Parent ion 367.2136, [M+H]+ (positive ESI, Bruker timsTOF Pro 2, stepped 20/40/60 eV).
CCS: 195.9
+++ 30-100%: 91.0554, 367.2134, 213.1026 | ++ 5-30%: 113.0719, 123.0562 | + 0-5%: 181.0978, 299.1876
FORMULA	C21H26N4O2
SMILES	Cc1nn(Cc2ccccc2)c(C)c1C(=O)N1CCN(C(=O)C2CC2)CC1
